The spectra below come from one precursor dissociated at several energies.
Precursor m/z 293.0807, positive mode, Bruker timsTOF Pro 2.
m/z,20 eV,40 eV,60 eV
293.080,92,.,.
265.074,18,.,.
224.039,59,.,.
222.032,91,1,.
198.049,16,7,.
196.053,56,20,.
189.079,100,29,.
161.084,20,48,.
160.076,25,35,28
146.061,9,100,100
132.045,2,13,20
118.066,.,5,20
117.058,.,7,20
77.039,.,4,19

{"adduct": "[M+H]+", "fragments": "222.032 C11H9ClNO2+, 196.053 C10H11ClNO+, 160.076 C10H10NO+, 146.061 C9H8NO+, 132.045 C8H6NO+, 118.066 C8H8N+, 117.058 C8H7N+, 77.039 C6H5+", "formula": "C13H13ClN4O2", "smiles": "CC1CN(C(=O)Cn2ccnn2)c2cccc(Cl)c2O1"}
